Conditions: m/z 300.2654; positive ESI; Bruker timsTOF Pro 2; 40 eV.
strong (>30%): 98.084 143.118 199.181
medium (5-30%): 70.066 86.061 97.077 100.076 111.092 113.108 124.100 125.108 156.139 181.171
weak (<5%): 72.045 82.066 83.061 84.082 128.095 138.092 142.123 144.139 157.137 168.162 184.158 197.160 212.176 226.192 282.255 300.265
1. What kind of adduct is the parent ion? [M+H]+
2. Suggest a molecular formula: C16H33N3O2
3. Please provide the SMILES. CCC(C)NC(=O)CN1CCN(CC(O)C(C)(C)C)CC1
